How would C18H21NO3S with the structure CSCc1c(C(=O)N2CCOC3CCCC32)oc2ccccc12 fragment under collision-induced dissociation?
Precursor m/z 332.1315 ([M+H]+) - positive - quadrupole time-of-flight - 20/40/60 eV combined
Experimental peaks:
strong (>30%): 159.0446 [C10H7O2+] 284.1289 [C17H18NO3+]
medium (5-30%): 77.0388 [C6H5+] 103.0545 [C8H7+] 131.0495 [C9H7O+]
weak (<5%): 115.0544 [C9H7+] 205.0325 [C11H9O2S+] 332.1319 [C18H22NO3S+]
Ion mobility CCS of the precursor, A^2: 177.3
